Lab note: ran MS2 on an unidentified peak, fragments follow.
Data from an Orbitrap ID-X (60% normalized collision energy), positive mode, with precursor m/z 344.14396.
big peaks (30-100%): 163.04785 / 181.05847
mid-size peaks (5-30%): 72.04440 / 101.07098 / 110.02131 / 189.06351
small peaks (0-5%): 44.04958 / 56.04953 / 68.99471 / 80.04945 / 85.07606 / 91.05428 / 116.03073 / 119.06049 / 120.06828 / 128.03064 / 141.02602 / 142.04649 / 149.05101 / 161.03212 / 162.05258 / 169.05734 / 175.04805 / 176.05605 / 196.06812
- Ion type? [M+H]+
- Calculate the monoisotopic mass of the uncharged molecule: 343.1368
- PRECURSOR_FORMULA: C13H17F3N7O+
- Which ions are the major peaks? 163.04785 C6H6F3N2+, 141.02602 C6H3F2N2+, 101.07098 C4H9N2O+, 85.07606 C4H9N2+, 72.04440 C3H6NO+, 44.04958 C2H6N+
- Propose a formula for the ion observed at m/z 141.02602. C6H3F2N2+
- To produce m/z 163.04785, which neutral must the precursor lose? C7H11N5O
- Assigned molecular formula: C13H16F3N7O
- Note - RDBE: 8
- What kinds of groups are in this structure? lactam, tertiary amine, piperazine, pyrazole, trifluoromethyl
- Give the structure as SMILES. Cn1nc(Cn2cc(CN3CCNC(=O)C3)nn2)cc1C(F)(F)F
